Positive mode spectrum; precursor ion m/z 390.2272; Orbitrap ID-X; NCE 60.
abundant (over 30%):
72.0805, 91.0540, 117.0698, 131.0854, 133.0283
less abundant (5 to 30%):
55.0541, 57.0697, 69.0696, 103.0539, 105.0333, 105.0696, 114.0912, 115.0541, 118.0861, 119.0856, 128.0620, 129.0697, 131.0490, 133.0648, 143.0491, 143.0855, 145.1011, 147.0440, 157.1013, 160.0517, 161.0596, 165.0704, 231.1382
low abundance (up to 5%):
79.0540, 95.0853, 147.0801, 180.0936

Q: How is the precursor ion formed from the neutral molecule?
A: [M+H-H2O]+
Q: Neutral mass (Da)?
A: 407.2308
Q: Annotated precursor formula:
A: C22H32NO5+
Q: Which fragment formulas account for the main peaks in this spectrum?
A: 161.0596 C10H9O2+, 145.1011 C11H13+, 133.0283 C8H5O2+, 131.0854 C10H11+, 131.0490 C9H7O+, 117.0698 C9H9+, 91.0540 C7H7+, 72.0805 C4H10N+
Q: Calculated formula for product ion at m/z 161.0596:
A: C10H9O2+
Q: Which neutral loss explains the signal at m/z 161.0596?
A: C12H23NO3
Q: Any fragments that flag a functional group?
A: 72.0805 = valine immonium
Q: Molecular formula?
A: C22H33NO6
Q: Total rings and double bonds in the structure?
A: 7
Q: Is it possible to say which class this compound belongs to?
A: Naphthofurans
Q: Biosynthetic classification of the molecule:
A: Terpenoids / Sesquiterpenoids / Drimane sesquiterpenoids
Q: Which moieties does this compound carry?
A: ester; lactone; amide; alcohol
Q: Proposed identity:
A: Berkedrimane B
Q: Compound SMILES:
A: CC(=O)NC(C(=O)OC1CCC(C)(C)C2CC=C3C(=O)OCC3(O)C12C)C(C)C
Q: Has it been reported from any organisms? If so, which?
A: Penicillium solitum
